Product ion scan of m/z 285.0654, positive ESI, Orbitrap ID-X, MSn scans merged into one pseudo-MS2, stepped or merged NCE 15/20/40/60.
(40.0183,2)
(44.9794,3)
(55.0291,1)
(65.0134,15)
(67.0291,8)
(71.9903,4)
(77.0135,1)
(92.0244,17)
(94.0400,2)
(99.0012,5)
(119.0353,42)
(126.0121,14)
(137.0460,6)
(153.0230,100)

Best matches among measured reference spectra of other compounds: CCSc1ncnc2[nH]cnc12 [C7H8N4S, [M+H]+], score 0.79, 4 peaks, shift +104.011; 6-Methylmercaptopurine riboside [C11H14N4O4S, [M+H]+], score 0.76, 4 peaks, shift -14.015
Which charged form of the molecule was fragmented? [M+H]+
Which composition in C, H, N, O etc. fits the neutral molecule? C10H12N4O4S
Determine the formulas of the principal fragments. 153.0230 C5H5N4S+
Losses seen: C5H8O4 (an anhydropentose) to 153.0230
Rings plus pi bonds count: 7
What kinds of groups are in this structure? alcohol, imidazole, pyrimidine
Connectivity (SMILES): OCC1OC(n2cnc3c(=S)nc[nH]c32)C(O)C1O
